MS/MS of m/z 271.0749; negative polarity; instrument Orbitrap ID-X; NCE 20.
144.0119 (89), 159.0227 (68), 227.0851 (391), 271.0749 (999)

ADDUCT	[M-H]-
CANDIDATE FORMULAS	C12H9FN6O (0.0 ppm), C11H16N2O4S (-3.3 ppm), C7H9F5N6 (+4.7 ppm); 19 CHNOPSFCl formulas within 5 ppm
FORMULA	C11H16N2O4S
PRECURSOR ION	C11H15N2O4S-
FRAGMENTS	227.0851 C10H15N2O2S-; 159.0227 C5H7N2O2S-; 144.0119 C5H6NO2S-
SMILES	Cn1ccc(S(=O)(=O)N2CCC(C(=O)O)CC2)c1
